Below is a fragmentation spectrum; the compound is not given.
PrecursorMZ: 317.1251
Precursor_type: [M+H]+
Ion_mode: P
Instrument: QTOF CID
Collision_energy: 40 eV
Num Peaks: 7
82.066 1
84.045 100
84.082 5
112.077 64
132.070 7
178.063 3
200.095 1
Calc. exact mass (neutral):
316.1172
Precursor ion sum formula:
C15H17N4O4+
List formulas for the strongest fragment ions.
132.070 C8H8N2+; 112.077 C6H10NO+; 84.082 C5H10N+; 84.045 C4H6NO+
Peak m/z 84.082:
C5H10N+
Fragment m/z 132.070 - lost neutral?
C7H9N2O4
From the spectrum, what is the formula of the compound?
C15H16N4O4
What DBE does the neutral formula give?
10
Which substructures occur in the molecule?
lactam, nitro, benzene ring
Write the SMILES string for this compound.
CCN1CC(c2nc(-c3cc([N+](=O)[O-])ccc3C)no2)CC1=O
